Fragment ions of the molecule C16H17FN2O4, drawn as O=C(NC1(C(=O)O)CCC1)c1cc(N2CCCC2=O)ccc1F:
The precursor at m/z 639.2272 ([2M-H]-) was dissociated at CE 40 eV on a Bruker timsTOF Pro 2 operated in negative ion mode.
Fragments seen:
> 30 %: 319.110 [C16H16FN2O4-]. 5–30 %: 178.067 [C10H9FNO-], 255.114 [C15H15N2O2-], 299.103 [C16H15N2O4-]. ≤ 5 %: 201.067 [C11H9N2O2-], 227.083 [C13H11N2O2-].
